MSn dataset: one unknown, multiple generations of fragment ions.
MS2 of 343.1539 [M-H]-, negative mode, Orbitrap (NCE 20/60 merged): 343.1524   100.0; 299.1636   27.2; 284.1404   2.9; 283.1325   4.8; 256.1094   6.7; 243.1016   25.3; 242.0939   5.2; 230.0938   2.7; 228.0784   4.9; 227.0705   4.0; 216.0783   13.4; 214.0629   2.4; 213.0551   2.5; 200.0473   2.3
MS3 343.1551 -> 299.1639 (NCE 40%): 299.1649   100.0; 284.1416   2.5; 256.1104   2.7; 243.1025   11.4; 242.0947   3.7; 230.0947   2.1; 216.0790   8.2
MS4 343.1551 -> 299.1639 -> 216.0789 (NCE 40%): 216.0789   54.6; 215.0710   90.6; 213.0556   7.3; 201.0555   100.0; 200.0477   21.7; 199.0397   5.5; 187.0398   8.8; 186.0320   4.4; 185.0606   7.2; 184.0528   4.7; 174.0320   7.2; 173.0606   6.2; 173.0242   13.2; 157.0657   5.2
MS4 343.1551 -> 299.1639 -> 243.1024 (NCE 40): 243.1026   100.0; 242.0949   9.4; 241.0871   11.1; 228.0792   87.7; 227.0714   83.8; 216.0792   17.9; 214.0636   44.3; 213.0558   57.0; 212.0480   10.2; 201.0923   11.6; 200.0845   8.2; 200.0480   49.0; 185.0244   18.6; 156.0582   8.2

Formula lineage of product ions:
C20H23O5- -(CO2)-> C19H23O3- -(C6H11)-> C13H12O3-
C20H23O5- -(CO2)-> C19H23O3- -(C4H8)-> C15H15O3-
What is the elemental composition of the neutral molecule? C20H24O5. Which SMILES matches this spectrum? CC(C)c1cc2c(c(O)c1O)C13CCCC(C)(C)C1C(OC3=O)C2=O. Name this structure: Galdosol.
